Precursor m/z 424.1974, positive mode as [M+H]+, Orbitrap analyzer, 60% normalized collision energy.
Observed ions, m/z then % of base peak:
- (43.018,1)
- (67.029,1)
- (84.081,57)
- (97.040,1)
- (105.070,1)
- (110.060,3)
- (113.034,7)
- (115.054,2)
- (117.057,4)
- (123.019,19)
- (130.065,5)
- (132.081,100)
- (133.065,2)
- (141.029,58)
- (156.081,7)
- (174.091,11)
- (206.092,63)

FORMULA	C22H25N5O4
SMILES	CC(=O)N1CCC(NC(=O)C2CCCCN2C(=O)c2ccc(=O)[nH]n2)c2ccccc21
